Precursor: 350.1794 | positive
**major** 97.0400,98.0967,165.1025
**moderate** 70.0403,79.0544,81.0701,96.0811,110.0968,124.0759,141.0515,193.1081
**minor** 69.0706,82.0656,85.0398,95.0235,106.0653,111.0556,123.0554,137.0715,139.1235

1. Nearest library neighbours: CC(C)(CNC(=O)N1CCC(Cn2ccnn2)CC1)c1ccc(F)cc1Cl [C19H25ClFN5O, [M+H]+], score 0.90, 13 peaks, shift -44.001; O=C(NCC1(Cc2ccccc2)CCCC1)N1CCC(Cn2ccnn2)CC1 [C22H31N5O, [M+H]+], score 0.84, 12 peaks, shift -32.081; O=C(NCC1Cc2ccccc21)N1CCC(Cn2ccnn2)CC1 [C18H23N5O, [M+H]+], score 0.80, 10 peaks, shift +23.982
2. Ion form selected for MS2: [M+H]+
3. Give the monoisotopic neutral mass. 349.1714
4. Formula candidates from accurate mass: C17H21F2N5O (+2.0 ppm), C17H29F2NS2 (+3.4 ppm), C17H26F3NOS (+9.7 ppm); 37 CHNOPSFCl formulas within 10 ppm
5. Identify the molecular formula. C17H21F2N5O
6. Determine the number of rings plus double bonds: 9
7. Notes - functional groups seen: urea, benzene ring, piperidine, aryl fluoride
8. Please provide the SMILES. O=C(NCCc1ccc(F)c(F)c1)N1CCC(Cn2ccnn2)CC1
9. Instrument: Bruker timsTOF Pro 2
10. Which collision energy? 40 eV
11. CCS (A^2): 170.9
